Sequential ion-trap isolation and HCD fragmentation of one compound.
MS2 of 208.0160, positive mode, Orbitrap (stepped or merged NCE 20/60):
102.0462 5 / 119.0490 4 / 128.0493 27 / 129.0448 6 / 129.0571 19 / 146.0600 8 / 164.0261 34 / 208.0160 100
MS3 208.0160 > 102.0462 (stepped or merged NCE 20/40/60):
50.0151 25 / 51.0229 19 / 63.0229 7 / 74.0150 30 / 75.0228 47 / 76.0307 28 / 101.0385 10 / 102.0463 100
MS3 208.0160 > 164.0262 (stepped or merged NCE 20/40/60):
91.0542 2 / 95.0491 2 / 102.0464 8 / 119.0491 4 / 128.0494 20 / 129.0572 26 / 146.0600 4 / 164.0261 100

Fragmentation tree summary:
C10H7ClNO2+ -(CO2)-> C9H7ClN+
Adduct	[M+H]+
Formula	C10H6ClNO2
Smiles	O=C(O)c1ccc2ncccc2c1Cl
